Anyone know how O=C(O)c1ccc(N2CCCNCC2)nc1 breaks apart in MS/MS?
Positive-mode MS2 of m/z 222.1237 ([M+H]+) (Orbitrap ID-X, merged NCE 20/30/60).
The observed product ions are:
s above 30% of base peak at m/z 58.0649 [C3H8N+], 151.0500 [C7H7N2O2+], 165.0659 [C8H9N2O2+], 179.0816 [C9H11N2O2+], 222.1240 [C11H16N3O2+].
m 5-30% at m/z 56.0492 [C3H6N+], 133.0394 [C7H5N2O+].
w below 5% at m/z 78.0335 [C5H4N+], 84.0806 [C5H10N+], 106.0285 [C6H4NO+], 123.0550 [C6H7N2O+].
